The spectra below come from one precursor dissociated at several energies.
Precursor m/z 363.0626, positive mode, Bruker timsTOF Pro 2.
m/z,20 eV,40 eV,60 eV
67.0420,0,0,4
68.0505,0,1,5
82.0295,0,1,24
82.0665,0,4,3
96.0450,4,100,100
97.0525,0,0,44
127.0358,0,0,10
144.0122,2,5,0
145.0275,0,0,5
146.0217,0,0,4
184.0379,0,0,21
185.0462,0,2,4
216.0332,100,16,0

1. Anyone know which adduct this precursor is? [M+H]+
2. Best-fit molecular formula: C14H13F3N2O4S
3. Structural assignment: Cc1cc(CS(=O)(=O)C(C)C(=O)Nc2ccc(F)c(F)c2F)no1
